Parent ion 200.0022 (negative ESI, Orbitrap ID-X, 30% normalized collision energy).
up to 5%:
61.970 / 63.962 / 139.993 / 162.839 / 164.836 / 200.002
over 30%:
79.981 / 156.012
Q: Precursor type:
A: [M-H]-
Q: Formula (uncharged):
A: C7H7NO4S
Q: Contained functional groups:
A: carboxylic acid; sulfonamide; benzene ring
Q: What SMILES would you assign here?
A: O=C(O)c1ccc(S(N)(=O)=O)cc1
Q: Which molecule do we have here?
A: 4-Sulfamoylbenzoic acid
